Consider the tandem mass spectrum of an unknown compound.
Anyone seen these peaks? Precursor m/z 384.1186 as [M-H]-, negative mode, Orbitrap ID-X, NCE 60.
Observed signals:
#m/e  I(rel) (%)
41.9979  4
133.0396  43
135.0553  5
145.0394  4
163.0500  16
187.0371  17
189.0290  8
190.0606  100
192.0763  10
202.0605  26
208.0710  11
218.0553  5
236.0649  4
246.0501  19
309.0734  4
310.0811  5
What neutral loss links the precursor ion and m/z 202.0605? C9H10O4
What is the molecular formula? C19H19N3O6
How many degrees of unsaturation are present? 12
Anyone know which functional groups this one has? lactone, methoxy, aniline nitrogen, benzene ring, pyrimidine
Top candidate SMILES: C1(=O)OCC2=C1C(c1cccc(OC)c1OC)c1c(n(C)c(=O)n(C)c1=O)N2
